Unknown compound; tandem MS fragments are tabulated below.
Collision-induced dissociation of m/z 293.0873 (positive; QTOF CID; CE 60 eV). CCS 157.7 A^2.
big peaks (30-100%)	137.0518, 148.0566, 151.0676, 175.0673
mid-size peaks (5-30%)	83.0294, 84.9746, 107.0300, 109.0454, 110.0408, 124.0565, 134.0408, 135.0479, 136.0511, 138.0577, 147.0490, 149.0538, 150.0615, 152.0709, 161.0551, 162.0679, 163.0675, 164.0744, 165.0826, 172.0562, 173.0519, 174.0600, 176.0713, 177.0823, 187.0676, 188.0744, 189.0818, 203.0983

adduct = [M+H]+
formula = C13H13FN4OS
smiles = CN1CCCN(C(=O)c2csnn2)c2ccc(F)cc21
